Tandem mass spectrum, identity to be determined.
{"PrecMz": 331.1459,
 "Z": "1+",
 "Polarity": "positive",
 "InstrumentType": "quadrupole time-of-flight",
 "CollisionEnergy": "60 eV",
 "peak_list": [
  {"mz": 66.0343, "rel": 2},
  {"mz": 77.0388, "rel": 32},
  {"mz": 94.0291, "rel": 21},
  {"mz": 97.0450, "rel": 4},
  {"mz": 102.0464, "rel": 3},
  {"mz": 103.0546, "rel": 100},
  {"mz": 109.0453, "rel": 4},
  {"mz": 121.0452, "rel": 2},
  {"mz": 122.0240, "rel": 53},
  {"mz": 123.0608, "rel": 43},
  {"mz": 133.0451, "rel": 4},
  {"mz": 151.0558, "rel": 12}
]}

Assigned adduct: [M+H]+. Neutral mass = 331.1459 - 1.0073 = 330.1386 Da.
Taking C18H19FN2O3 from the 58 candidates at 10 ppm (+2.0 ppm error, RDBE 10).
Explaining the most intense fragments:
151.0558 C9H8FO+, loss of C9H12N2O2
133.0451 C9H6F+, loss of C9H14N2O3
123.0608 C8H8F+, loss of C10H12N2O3
122.0240 C6H4NO2+, loss of C12H16FNO
103.0546 C8H7+, loss of C10H13FN2O3
94.0291 C5H4NO+, loss of C13H16FNO2
77.0388 C6H5+, loss of C12H15FN2O3; phenyl
Parts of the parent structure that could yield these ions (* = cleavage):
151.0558 *C1CCOc2ccc(F)cc21
122.0240 *Oc1ncccc1C(*)=O
94.0291 *Oc1ncccc1*
The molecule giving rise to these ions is CC(C)Oc1ncccc1C(=O)NC1CCOc2ccc(F)cc21 (C18H19FN2O3).
